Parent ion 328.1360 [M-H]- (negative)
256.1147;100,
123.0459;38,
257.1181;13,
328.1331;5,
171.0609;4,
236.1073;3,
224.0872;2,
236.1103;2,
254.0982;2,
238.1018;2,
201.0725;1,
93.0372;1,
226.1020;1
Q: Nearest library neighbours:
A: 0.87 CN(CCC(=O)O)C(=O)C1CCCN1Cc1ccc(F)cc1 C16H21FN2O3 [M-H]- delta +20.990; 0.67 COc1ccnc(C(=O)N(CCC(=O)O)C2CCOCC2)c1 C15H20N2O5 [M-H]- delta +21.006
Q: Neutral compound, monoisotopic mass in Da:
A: 329.1427
Q: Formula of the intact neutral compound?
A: C19H20FNO3
Q: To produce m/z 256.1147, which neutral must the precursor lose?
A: C3H4O2
Q: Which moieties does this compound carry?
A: amide, alcohol, benzene ring, aryl fluoride
Q: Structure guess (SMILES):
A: CC(Oc1cccc(CO)c1)C(=O)NC1(c2ccc(F)cc2)CC1
Q: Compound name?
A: N-[1-(4-fluorophenyl)cyclopropyl]-2-[3-(hydroxymethyl)phenoxy]propanamide
Q: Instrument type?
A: Bruker timsTOF Pro 2
Q: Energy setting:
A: 20 eV
Q: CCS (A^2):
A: 176.4
